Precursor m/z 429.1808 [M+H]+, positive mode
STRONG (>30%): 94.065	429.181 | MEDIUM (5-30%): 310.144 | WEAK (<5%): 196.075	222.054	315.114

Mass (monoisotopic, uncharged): 428.1736. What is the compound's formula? C26H24N2O4. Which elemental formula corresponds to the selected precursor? C26H25N2O4+. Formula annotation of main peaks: 310.144 C19H20NO3+; 196.075 C13H10NO+; 94.065 C6H8N+. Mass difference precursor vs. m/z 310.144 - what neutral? C7H5NO. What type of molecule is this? Carbonyl compounds. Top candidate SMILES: O=C(Nc1ccccc1)Nc1ccc(-c2ccc(C(=O)C3CCCC3C(=O)O)cc2)cc1. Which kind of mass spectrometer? Orbitrap ID-X. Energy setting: 20% (normalized).
